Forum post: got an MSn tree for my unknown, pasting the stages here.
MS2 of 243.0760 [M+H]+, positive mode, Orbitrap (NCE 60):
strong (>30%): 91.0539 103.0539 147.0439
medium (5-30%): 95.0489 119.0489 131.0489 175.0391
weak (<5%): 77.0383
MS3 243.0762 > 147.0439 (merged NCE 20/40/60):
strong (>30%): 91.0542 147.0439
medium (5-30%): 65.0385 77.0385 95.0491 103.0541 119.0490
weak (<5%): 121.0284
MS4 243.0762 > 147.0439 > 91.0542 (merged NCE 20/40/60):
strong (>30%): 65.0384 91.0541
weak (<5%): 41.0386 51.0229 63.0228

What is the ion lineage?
C13H11N2O3+ -(C4H4N2O)-> C9H7O2+ -(C2O2)-> C7H7+
- Write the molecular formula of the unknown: C13H10N2O3
- SMILES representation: O=C(O)c1oc2ccccc2c1Cn1cccn1
